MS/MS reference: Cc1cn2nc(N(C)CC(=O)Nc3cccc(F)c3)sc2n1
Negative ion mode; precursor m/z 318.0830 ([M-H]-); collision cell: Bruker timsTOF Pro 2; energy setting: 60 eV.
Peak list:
96.988:211 106.042:138 110.041:512[C6H5FN-] 111.002:144 112.010:999 119.037:413 120.044:345[C7H6NO-] 135.036:334[C7H4FN2-]
CCS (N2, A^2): 177.0
